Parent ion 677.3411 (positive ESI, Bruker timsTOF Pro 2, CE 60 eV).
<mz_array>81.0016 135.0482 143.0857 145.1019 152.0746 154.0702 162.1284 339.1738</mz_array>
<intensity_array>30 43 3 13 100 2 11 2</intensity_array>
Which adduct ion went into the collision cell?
[2M+H]+
Proposed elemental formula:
C17H26N2O3S
What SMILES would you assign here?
CC(CCS(C)(=O)=O)NC(=O)NCC1(C)Cc2ccccc2C1
